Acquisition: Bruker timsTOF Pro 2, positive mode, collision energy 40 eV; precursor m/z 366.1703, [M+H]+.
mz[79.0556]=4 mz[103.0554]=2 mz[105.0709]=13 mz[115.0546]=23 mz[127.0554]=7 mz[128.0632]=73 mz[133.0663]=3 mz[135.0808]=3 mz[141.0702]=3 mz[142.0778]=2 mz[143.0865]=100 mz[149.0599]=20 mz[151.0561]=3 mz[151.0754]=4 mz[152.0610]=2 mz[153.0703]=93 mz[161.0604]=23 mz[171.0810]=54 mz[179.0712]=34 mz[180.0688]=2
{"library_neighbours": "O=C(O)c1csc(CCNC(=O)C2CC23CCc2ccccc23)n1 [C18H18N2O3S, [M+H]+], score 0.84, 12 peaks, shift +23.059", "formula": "C22H23NO4", "smiles": "COc1cc(C(=O)O)ccc1CCNC(=O)C1CC12CCc1ccccc12", "name": "4-[2-({2',3'-dihydrospiro[cyclopropane-1,1'-inden]-3-yl}formamido)ethyl]-3-methoxybenzoic acid"}
